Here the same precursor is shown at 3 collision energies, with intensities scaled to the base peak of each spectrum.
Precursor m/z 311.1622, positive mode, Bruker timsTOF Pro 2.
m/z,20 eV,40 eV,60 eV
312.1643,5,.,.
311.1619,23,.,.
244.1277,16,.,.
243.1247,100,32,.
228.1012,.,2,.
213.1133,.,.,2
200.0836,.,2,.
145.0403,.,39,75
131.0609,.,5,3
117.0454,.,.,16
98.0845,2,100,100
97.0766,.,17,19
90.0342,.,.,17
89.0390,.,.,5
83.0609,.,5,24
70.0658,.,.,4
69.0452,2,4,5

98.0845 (C5H10N2+) becomes the base peak at high energy, while 243.1247 (C13H15N4O+) holds that role at low energy.
What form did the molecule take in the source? [M+H]+
Interpreted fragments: 243.1247 C13H15N4O+; 145.0403 C8H5N2O+; 117.0454 C7H5N2+; 98.0845 C5H10N2+; 97.0766 C5H9N2+; 83.0609 C4H7N2+
Proposed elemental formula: C16H18N6O
Proposed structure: CN1CCN(C(=O)c2n[nH]c3ccccc23)CC1c1ncc[nH]1
